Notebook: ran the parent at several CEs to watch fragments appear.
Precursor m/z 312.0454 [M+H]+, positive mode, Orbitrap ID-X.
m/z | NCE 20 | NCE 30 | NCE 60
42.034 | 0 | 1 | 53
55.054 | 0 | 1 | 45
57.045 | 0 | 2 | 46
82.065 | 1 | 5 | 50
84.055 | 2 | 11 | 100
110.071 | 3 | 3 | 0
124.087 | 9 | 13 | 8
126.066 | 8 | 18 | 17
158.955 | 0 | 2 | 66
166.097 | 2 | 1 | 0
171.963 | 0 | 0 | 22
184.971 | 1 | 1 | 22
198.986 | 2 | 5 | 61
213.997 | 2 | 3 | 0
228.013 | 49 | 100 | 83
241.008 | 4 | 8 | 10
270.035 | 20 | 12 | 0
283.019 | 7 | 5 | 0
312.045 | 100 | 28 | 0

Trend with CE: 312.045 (C11H15BrN5O+) dominant early, 84.055 (C3H6N3+) dominant late.
FORMULA	C11H14BrN5O
SMILES	Cc1nc(CN2CC(Cn3cc(Br)cn3)C2)no1
